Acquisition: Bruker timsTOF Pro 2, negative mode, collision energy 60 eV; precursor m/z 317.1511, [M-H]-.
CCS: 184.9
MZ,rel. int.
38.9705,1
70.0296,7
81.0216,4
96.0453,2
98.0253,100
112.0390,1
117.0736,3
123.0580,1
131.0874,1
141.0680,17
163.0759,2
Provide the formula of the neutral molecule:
C17H22N2O4
Inferred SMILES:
Cc1cccc(CC(CNC(=O)C2CC(=O)N(C)C2)C(=O)O)c1
Name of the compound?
3-[(1-methyl-5-oxopyrrolidin-3-yl)formamido]-2-[(3-methylphenyl)methyl]propanoic acid
